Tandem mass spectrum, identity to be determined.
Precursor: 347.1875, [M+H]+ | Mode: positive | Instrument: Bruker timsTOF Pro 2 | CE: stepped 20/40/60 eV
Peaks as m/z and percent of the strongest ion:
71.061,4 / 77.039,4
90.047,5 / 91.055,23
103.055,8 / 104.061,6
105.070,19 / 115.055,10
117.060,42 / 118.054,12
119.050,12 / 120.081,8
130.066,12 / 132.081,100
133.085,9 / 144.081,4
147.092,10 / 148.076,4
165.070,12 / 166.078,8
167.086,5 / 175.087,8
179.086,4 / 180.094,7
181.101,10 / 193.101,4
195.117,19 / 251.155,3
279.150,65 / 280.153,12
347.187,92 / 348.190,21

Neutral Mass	346.1794
Precursor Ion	C21H23N4O+
Fragments	279.150 C18H19N2O+; 132.081 C9H10N+; 91.055 C7H7+
Diagnostic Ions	91.055 = benzyl/tropylium
Formula	C21H22N4O
Rdbe	13
Groups	amide; primary amine; benzene ring; pyrrolidine; imidazole
Smiles	O=C(c1ccc(Cn2ccnc2)cc1)N1CC(N)C(c2ccccc2)C1
